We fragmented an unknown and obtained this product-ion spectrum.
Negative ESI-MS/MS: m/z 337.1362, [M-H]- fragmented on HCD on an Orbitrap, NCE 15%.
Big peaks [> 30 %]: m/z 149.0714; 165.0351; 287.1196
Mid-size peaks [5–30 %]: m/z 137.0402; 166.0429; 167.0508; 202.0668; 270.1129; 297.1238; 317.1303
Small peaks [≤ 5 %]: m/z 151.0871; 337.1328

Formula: C17H20F2N2O3
Smiles: CC(C)N1C(=O)CCC1C(=O)NC1(c2c(F)cccc2F)COC1
